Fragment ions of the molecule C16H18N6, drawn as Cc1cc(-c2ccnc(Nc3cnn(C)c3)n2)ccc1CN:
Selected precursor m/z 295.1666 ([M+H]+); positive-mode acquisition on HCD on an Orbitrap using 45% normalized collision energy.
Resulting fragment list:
183.0915 (0.62)
198.1024 (0.54)
201.1021 (0.20)
210.1024 (0.67)
223.1101 (0.15)
224.1182 (0.13)
225.1134 (0.25)
227.1290 (0.33)
237.1133 (0.60)
239.1288 (0.12)
249.1133 (0.18)
251.1289 (0.63)
266.1399 (0.54)
278.1399 (1.00)
279.1479 (0.17)
295.1664 (0.63)
